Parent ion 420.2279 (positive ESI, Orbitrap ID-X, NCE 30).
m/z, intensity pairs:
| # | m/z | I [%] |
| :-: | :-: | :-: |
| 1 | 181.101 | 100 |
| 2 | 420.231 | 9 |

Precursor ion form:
[M+H]+
State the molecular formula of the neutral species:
C25H29N3O3
What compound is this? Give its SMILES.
COc1nc(OCc2cccc(-c3ccccc3)c2C)ccc1CNCCNC(C)=O
